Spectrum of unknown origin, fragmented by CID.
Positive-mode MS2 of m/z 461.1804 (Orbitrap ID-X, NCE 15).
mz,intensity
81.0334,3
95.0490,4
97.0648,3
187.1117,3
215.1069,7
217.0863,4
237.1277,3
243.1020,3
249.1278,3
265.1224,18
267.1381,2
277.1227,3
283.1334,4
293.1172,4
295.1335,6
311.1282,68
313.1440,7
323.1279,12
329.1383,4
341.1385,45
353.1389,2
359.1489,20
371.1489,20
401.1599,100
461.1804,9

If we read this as [M+H]+, the neutral should be 461.1804 - 1.0073 = 460.1731 Da.
Candidates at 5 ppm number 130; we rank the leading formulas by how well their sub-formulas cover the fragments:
C18H21FN10O4 0.0 ppm, 100%
C24H28O9 -0.5 ppm, 100%
C19H25N8O4P -1.1 ppm, 100%
C20H25ClN8O3 -1.5 ppm, 99%
Tie-break: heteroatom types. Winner C24H28O9 (-0.5 ppm, RDBE 11); runner-up C18H21FN10O4 needs more element kinds.
Explained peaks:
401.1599 C22H25O7+, loss of acetic acid (C2H4O2)
371.1489 C21H23O6+, loss of C3H6O3
359.1489 C20H23O6+, loss of C4H6O3
341.1385 C20H21O5+, loss of C4H8O4
323.1279 C20H19O4+, loss of C4H10O5
313.1440 C19H21O4+, loss of C5H8O5
311.1282 C19H19O4+, loss of C5H10O5
Give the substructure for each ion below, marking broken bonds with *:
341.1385 *CC12C(=O)CC(C)C3(CC(c4ccoc4)OC3=O)C1CCC(*)C21CO1
Matched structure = Teucryeminone, C24H28O9, CC(=O)OCC12C(=O)CC(C)C3(CC(c4ccoc4)OC3=O)C1CCC(OC(C)=O)C21CO1
Biosynthetic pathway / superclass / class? Terpenoids / Diterpenoids / Colensane and Clerodane diterpenoids
Which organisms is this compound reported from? Teucrium yemense, Teucrium brevifolium
